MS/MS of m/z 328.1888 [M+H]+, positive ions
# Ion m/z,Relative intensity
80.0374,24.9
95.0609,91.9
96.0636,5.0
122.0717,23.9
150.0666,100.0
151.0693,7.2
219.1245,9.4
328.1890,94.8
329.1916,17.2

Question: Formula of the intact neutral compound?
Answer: C16H21N7O
Question: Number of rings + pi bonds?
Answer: 10
Question: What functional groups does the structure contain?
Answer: amide; piperazine; pyrimidine
Question: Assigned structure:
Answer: c1cnc(C)nc1N1CCN(C(=O)c2cnc(N(C)C)cn2)CC1
Question: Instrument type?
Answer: Bruker timsTOF Pro 2
Question: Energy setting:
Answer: 20/40/60 eV combined
Question: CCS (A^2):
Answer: 187.7
